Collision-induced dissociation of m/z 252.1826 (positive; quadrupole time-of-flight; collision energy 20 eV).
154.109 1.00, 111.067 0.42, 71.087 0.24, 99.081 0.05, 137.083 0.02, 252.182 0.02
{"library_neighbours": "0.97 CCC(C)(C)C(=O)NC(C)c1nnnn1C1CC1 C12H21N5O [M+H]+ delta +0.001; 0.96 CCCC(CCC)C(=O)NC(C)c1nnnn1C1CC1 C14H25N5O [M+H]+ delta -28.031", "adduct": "[M+H]+", "candidate_formulas": "C9H22FN5O2 (-1.7 ppm), C12H21N5O (+2.8 ppm), C10H26N3O2P (-3.7 ppm), C11H25NO5 (+8.2 ppm); 5 CHNOPSFCl formulas within 10 ppm", "formula": "C12H21N5O", "name": "N-[1-(1-cyclopropyl-1H-1,2,3,4-tetrazol-5-yl)ethyl]-2-ethylbutanamide", "smiles": "CCC(CC)C(=O)NC(C)c1nnnn1C1CC1"}
